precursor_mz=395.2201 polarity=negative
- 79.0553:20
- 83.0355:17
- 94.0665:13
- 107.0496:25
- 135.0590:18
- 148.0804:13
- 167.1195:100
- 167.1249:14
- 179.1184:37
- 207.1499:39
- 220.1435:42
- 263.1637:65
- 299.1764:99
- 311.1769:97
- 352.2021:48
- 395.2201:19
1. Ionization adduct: [M-H]-
2. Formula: C21H28N6O2
3. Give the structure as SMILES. C1CC(NC(=O)C2CCc3nnnn3CC2)CCN1C(=O)CCc1ccccc1
4. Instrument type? Bruker timsTOF Pro 2
5. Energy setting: 40 eV
6. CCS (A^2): 206.2
